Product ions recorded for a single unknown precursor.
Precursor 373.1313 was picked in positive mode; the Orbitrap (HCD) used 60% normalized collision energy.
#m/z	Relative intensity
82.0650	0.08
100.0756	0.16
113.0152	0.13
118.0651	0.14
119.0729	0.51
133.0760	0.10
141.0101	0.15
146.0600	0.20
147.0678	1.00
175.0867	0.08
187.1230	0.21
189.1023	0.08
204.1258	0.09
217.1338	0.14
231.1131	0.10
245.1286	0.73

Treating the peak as [M+H]+ leaves a neutral of 373.1313 - 1.0073 = 372.1240 Da.
Mass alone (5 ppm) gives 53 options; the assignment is C20H21ClN2O3, error -0.1 ppm, RDBE 11.
Peak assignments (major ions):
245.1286 C14H17N2O2+, loss of C6H5ClO
217.1338 C13H17N2O+, loss of C7H5ClO2
187.1230 C12H15N2+, loss of C8H7ClO3
146.0600 C9H8NO+, loss of C11H14ClNO2
141.0101 C7H6ClO+, loss of C13H16N2O2
119.0729 C8H9N+, loss of C12H13ClNO3
118.0651 C8H8N+, loss of C12H14ClNO3
113.0152 C6H6Cl+, loss of C14H16N2O3
100.0756 C5H10NO+, loss of C15H12ClNO2
The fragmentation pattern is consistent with Cc1ccc(NC(=O)COc2ccc(Cl)cc2)cc1N1CCCCC1=O, formula C20H21ClN2O3.
